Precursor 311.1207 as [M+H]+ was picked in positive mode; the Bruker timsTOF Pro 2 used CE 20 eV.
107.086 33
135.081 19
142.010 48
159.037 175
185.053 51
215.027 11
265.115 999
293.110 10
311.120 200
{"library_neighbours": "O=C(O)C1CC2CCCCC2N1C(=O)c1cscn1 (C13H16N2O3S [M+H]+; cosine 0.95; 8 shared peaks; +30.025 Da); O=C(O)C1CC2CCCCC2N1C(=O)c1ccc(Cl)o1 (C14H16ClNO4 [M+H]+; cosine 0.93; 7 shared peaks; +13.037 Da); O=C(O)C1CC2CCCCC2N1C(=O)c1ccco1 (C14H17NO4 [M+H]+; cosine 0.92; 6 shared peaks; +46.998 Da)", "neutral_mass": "310.1129", "formula": "C15H16F2N2O3", "name": "1-(3,5-difluoropyridine-2-carbonyl)-octahydro-1H-indole-2-carboxylic acid", "smiles": "O=C(O)C1CC2CCCCC2N1C(=O)c1ncc(F)cc1F"}
